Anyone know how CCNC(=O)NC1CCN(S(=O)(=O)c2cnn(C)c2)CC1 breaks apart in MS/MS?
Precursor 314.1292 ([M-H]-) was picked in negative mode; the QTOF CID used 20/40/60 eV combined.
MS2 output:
# > 30 %
243.092 [C9H15N4O2S-]
# 5–30 %
314.132 [C12H20N5O3S-], 269.072 [C10H13N4O3S-], 212.046
Collision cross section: 169.4
